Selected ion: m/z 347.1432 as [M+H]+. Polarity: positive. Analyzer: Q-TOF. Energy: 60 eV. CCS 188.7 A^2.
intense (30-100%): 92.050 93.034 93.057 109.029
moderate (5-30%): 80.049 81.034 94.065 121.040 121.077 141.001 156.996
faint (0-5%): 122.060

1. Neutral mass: 346.1351
2. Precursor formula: C18H23N2O3S+
3. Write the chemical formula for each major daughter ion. 93.057 C6H7N+, 93.034 C6H5O+, 92.050 C6H6N+
4. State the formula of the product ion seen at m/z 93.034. C6H5O+
5. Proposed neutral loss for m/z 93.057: C12H16NO3S
6. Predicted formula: C18H22N2O3S
7. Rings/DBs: 9
8. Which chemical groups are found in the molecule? sulfonamide, benzene ring, pyridine
9. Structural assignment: CN(Cc1ccccn1)S(=O)(=O)c1ccc(OC2CCCC2)cc1
